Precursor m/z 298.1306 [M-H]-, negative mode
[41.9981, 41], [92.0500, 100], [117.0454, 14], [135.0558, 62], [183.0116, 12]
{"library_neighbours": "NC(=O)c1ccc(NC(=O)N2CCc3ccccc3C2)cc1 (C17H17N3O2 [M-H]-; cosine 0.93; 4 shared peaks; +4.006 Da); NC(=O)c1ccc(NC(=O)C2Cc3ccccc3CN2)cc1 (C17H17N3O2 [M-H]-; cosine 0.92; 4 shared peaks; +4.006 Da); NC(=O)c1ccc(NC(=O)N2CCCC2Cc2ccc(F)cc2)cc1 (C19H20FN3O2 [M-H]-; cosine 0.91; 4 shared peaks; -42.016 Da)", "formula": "C15H17N5O2", "smiles": "Cn1nnc2c1CC(C(=O)Nc1ccc(C(N)=O)cc1)CC2", "instrument": "Orbitrap ID-X", "collision_energy": "NCE 60%"}
